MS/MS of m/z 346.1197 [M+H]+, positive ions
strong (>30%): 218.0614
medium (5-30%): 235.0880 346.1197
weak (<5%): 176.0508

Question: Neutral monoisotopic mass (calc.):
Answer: 345.1125
Question: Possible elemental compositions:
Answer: C17H16FN3O4 (-0.2 ppm), C11H20N7O2PS (-3.6 ppm), C18H12FN7 (-4.1 ppm), C12H20ClN7OS (-4.2 ppm), C17H19ClF3NO (+4.9 ppm); 43 CHNOPSFCl formulas within 5 ppm
Question: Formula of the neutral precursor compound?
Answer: C17H16FN3O4
Question: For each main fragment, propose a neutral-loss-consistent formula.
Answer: 235.0880 C12H12FN2O2+; 218.0614 C12H9FNO2+; 176.0508 C10H7FNO+
Question: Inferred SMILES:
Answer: O=C1CCC(NC(=O)CCc2ncc(-c3ccc(F)cc3)o2)C(=O)N1
Question: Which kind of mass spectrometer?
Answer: Orbitrap ID-X
Question: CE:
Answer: NCE 20%
